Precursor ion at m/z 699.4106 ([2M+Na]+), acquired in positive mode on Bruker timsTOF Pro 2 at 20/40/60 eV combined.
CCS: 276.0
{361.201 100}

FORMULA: C20H26N4O
